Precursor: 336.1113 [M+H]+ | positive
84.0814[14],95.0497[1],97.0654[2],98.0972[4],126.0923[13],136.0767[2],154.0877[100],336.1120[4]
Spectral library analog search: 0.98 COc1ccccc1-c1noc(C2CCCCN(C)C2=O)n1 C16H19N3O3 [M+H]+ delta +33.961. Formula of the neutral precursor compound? C16H18ClN3O3. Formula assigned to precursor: C16H19ClN3O3+. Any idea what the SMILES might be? COc1cc(Cl)ccc1-c1noc(C2CCCCN(C)C2=O)n1. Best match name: 3-[3-(4-chloro-2-methoxyphenyl)-1,2,4-oxadiazol-5-yl]-1-methylazepan-2-one. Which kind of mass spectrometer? Bruker timsTOF Pro 2. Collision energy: 20/40/60 eV combined. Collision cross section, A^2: 175.8.
